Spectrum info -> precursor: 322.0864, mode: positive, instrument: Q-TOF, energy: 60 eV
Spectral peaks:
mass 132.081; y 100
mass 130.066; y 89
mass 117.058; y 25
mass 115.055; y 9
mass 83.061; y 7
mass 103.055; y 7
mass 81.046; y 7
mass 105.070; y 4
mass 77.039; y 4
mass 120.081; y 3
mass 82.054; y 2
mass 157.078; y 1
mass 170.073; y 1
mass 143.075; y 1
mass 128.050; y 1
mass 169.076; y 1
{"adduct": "[M+H]+", "neutral_mass": "321.0783", "precursor_ion": "C14H16N3O4S+", "diagnostic_ions": "77.039 = phenyl", "formula": "C14H15N3O4S", "smiles": "c12ccccc1N(S(=O)(=O)c1ccnn1C)CCC2C(=O)O"}
